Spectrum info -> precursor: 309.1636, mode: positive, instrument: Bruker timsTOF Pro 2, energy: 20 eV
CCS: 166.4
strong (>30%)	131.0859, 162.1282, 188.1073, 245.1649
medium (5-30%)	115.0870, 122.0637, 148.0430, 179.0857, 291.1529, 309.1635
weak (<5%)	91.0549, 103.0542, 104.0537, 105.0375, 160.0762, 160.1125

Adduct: [M+H]+
Formula: C16H24N2O2S
Precursor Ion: C16H25N2O2S+
Fragments: 245.1649 C15H21N2O+, 188.1073 C12H14NO+, 162.1282 C11H16N+, 131.0859 C10H11+, 122.0637 C4H12NOS+
Smiles: CC(CS(C)=O)NC(=O)N(C)CC1(c2ccccc2)CC1
